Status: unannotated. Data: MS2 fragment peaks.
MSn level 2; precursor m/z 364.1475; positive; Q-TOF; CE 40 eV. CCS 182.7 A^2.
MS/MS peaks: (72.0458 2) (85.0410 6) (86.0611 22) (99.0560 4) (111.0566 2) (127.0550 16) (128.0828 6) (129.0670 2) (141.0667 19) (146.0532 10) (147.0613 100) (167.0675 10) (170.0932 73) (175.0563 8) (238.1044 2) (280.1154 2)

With [M+H]+ as the ion type, we get M = 364.1475 - 1.0073 = 363.1402.
Mass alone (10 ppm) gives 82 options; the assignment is C18H19F2N3O3, error +2.1 ppm, RDBE 10.
Breaking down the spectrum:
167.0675 C10H9F2+, loss of C8H11N3O3
128.0828 C5H10N3O+, loss of C13H10F2O2
127.0550 C7H8FO+, loss of C11H12FN3O2
86.0611 C4H8NO+, loss of C14H12F2N2O2
85.0410 C3H5N2O+, loss of C15H15F2NO2
What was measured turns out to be Cc1nnc(C2CN(C(=O)C3CC(F)(c4cccc(F)c4)C3)CCO2)o1, i.e. C18H19F2N3O3.
